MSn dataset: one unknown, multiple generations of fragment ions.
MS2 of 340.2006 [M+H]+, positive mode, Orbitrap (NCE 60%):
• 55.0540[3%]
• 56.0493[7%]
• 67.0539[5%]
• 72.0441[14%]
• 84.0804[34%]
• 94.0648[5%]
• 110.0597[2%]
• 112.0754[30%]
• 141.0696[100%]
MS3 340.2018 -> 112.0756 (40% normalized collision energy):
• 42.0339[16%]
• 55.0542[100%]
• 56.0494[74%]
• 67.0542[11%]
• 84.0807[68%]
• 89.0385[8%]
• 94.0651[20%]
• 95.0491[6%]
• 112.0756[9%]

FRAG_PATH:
C20H26N3O2+ -(C14H16N2O)-> C6H10NO+
Write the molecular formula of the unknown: C20H25N3O2
Give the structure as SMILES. CN(C)C(=O)N1CCC(C(=O)NCc2cccc3ccccc23)CC1
